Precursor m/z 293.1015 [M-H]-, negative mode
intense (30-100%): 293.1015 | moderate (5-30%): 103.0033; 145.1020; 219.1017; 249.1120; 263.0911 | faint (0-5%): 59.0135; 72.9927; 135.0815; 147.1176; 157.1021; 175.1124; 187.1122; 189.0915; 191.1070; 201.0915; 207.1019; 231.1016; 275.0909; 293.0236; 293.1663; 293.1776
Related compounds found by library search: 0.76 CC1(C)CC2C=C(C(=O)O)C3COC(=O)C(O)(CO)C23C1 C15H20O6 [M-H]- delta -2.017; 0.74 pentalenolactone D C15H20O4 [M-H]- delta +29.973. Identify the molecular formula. C15H18O6. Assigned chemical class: Terpene lactones. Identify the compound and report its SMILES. CC1=CC23C(COC(=O)C2(O)CO)C(C(=O)O)=CC3C1C. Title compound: Pentalenolactone O. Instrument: Orbitrap ID-X. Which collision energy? NCE 20%.
